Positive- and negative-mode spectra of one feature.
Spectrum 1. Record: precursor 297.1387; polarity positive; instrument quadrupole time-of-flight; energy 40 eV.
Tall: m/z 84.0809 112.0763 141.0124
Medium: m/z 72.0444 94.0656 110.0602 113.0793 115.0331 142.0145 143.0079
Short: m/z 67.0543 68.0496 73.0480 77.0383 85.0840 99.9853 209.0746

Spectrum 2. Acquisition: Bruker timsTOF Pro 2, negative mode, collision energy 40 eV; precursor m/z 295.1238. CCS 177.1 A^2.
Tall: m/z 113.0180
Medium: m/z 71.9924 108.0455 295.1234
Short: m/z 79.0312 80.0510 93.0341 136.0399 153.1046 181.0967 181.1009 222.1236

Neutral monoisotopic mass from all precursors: 296.1314 from 297.1387 as [M+H]+; 296.1311 from 295.1238 as [M-H]-.
1. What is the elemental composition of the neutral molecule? C13H20N4O2S
2. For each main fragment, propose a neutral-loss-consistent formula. from the [M+H]+ precursor, 141.0124 C5H5N2OS+; 115.0331 C4H7N2S+; 112.0763 C6H10NO+; 84.0809 C5H10N+; 72.0444 C3H6NO+
3. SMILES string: Cc1cc(NC(=O)C2CCN(C(=O)N(C)C)CC2)sn1
4. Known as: N1,N1-dimethyl-N4-(3-methyl-1,2-thiazol-5-yl)piperidine-1,4-dicarboxamide
